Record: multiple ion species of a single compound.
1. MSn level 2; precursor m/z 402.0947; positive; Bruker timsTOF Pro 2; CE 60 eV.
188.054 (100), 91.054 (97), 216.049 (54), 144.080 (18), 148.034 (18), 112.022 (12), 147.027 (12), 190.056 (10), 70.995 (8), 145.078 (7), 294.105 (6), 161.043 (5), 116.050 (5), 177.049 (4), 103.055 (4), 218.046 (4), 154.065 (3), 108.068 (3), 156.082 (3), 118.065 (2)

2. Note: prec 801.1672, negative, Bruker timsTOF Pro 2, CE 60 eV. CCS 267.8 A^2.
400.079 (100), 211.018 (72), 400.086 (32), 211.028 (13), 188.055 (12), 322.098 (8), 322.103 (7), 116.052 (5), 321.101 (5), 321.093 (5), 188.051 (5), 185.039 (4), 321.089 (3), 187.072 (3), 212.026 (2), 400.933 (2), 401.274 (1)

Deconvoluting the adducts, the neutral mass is 401.0874 from 402.0947 as [M+H]+, 401.0872 from 801.1672 as [2M-H]-.
- Elemental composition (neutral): C19H19N3O3S2
- Annotate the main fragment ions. from the [2M-H]- precursor, 400.079 C19H18N3O3S2-, 322.103 C18H16N3OS-, 211.018 C8H7N2O3S-, 188.055 C11H10NS-
- Structure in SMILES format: Cc1nc(Cc2ccccc2)sc1C(=O)Nc1cccc(NS(C)(=O)=O)c1
- Name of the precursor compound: 2-benzyl-N-(3-methanesulfonamidophenyl)-4-methyl-1,3-thiazole-5-carboxamide
